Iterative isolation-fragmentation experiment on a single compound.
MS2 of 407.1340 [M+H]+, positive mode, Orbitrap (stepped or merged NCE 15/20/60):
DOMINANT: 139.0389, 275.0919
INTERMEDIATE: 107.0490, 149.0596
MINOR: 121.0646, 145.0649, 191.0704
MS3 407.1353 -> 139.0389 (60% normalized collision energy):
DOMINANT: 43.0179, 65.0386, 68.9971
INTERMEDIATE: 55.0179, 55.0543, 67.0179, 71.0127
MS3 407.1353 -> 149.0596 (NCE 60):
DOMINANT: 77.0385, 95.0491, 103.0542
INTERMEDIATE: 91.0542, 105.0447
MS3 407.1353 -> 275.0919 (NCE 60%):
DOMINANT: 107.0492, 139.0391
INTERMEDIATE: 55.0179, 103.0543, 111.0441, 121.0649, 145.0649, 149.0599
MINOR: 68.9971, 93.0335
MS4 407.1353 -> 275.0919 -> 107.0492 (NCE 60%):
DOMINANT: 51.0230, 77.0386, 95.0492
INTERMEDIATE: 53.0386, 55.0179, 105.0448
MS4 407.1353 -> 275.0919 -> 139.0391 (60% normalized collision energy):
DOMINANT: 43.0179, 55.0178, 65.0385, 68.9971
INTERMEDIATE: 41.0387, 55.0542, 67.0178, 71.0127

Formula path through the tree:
C20H23O9+ -(C13H16O6)-> C7H7O3+
C20H23O9+ -(C11H14O7)-> C9H9O2+
C20H23O9+ -(C5H8O4)-> C15H15O5+ -(C8H8O4)-> C7H7O+
C20H23O9+ -(C5H8O4)-> C15H15O5+ -(C8H8O2)-> C7H7O3+
1. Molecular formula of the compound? C20H22O9
2. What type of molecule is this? Flavonoids / Flavonoid glycosides
3. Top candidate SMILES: OCC1OC(Oc2cc(O)c3c(c2)OC(c2ccc(O)cc2)C(O)C3)C(O)C1O
